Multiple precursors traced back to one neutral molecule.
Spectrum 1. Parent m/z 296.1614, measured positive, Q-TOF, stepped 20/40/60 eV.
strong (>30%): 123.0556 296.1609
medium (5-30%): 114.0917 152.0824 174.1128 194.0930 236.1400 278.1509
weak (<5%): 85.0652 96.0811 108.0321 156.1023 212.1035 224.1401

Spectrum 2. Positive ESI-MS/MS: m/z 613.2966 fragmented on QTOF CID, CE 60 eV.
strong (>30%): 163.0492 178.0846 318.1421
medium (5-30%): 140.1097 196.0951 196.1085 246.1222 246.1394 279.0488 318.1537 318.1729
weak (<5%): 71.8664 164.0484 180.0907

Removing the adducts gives 295.1541 from 296.1614 as [M+H]+, 295.1537 from 613.2966 as [2M+Na]+.
1. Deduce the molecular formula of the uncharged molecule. C14H21N3O4
2. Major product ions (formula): from the [M+H]+ precursor, 278.1509 C14H20N3O3+, 236.1400 C12H18N3O2+, 194.0930 C9H12N3O2+, 174.1128 C8H16NO3+, 123.0556 C6H7N2O+
3. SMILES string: CCc1cc(C(=O)N(CCC(=O)O)CC2CCCO2)n[nH]1
